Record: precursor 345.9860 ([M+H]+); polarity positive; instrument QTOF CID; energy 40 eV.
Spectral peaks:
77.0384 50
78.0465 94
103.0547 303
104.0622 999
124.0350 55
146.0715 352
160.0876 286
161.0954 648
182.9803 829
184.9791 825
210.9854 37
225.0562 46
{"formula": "C11H12BrN3O3S", "smiles": "Cc1nc(NS(=O)(=O)c2cc(C)c(Br)cc2C)no1"}
